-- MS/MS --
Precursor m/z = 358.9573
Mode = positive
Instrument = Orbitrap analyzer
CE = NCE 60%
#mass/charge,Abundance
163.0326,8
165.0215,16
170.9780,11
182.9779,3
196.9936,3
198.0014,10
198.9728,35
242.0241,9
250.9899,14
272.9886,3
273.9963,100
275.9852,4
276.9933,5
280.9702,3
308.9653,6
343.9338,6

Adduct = [M+H]+
Neutral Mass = 357.9501
Formula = C14H9Cl3N2OS
Neutral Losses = CH3 (a methyl radical) to 343.9338
Class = Ethers
Groups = thioether; benzene ring; imidazole; aryl chloride
Smiles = Clc1cc2[nH]c(SC)nc2cc1Oc1cccc(Cl)c1Cl
Name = Triclabendazole
